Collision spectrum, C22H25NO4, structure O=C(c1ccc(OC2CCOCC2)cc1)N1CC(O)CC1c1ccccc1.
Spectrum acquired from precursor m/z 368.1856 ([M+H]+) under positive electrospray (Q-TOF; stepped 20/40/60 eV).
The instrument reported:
# s [over 30%]
121.029 [C7H5O2+]	368.186 [C22H26NO4+]
# m [5 to 30%]
93.034 [C6H5O+]	205.087 [C12H13O3+]
